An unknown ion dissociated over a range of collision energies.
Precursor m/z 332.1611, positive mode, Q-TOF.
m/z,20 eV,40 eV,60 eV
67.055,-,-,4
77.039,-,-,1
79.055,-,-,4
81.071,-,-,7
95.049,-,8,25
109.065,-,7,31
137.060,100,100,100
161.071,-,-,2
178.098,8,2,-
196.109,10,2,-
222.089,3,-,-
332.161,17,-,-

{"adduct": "[M+H]+", "formula": "C17H21N3O4", "smiles": "Cc1oc(C)c(C(=O)N2CCCCC2c2[nH]ncc2C(=O)O)c1C"}
